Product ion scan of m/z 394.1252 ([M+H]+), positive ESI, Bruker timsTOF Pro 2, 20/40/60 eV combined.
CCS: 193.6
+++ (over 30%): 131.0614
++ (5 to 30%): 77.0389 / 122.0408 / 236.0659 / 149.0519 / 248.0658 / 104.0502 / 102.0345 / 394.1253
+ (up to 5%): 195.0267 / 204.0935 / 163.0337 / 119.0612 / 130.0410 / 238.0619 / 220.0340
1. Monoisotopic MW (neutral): 393.1172
2. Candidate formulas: C19H16FN7S (+1.9 ppm), C20H18F3NO4 (-2.2 ppm), C12H17F2N7O6 (-7.4 ppm); 141 CHNOPSFCl formulas within 10 ppm
3. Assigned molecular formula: C19H16FN7S
4. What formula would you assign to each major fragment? 248.0658 C12H11FN3S+, 236.0659 C11H11FN3S+, 77.0389 C6H5+
5. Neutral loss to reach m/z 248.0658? C7H6N4
6. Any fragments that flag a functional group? 77.0389 = phenyl
7. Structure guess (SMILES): C=CCn1c(SCc2nnnn2-c2ccccc2)nnc1-c1ccccc1F
